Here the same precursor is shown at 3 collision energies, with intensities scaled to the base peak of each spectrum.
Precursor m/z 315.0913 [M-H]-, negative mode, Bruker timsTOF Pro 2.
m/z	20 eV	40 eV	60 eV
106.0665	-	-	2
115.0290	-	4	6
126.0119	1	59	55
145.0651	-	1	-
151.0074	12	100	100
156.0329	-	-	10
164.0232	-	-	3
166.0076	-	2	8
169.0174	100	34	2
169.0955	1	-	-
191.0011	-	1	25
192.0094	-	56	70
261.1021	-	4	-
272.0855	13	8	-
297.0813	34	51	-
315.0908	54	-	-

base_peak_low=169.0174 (C7H6ClN2O-); base_peak_high=151.0074 (C7H4ClN2-)
Formula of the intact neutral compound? C17H17ClN2O2
SMILES: Cc1ccc(CCC(=O)Nc2ccc(Cl)cc2C(N)=O)cc1
So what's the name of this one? 5-chloro-2-[3-(4-methylphenyl)propanamido]benzamide
